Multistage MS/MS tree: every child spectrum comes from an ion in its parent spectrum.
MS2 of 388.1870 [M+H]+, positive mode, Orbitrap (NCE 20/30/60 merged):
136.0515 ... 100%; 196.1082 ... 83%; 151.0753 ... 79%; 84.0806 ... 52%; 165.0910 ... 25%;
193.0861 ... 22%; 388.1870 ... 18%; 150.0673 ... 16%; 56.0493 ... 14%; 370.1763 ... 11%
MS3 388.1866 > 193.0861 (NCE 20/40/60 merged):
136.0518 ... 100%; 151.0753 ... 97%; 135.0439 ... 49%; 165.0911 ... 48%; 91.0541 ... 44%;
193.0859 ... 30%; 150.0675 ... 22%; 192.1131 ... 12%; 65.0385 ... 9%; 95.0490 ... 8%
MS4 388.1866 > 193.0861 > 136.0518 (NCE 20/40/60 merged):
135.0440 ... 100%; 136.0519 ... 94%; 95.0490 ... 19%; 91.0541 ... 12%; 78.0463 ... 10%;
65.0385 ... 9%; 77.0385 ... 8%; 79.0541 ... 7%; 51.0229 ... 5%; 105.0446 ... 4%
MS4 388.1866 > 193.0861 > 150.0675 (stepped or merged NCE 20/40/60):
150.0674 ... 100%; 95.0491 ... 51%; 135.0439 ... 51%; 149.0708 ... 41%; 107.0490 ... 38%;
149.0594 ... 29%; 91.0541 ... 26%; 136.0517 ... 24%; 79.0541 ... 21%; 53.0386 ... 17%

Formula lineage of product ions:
C20H26N3O5+ -(C9H13N3O2)-> C11H13O3+ -(C3H5O)-> C8H8O2+
C20H26N3O5+ -(C9H13N3O2)-> C11H13O3+ -(C2H3O)-> C9H10O2+
Q: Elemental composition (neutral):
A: C20H25N3O5
Q: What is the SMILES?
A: COc1cccc(CCC(=O)N2CCC(n3cc(C(=O)O)cn3)CC2)c1OC
